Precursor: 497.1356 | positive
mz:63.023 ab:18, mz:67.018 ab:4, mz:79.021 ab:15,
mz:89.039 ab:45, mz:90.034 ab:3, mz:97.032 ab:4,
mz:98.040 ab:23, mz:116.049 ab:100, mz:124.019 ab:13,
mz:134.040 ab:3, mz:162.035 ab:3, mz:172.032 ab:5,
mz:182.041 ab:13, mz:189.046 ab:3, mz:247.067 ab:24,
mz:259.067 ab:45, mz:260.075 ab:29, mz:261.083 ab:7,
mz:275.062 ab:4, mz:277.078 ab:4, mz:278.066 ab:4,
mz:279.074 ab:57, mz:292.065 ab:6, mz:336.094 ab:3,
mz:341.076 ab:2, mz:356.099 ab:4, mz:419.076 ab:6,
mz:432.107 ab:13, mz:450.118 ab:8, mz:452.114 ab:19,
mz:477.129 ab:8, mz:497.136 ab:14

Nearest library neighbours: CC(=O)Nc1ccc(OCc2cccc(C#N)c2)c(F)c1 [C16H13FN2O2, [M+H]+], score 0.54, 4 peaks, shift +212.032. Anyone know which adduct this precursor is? [M+H]+. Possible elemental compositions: C24H19F3N6OS (-2.0 ppm), C24H16F4N6O2 (+2.5 ppm), C24H25ClN6S2 (+2.5 ppm); 237 CHNOPSFCl formulas within 5 ppm. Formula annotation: C24H16F4N6O2. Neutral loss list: FH (hydrogen fluoride) to 477.129, CH3NO (formamide (or NH3 + CO)) to 452.114. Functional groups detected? amide; nitrile; benzene ring; pyridine; pyrazole; trifluoromethyl; aryl fluoride. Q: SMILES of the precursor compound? Cc1c(NC(=O)c2cc(C(N)=O)nc3cc(F)ccc23)c(C(F)(F)F)nn1Cc1ccc(C#N)cc1. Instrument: Orbitrap ID-X, MSn scans merged into one pseudo-MS2. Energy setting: merged NCE 20/30/40/60.
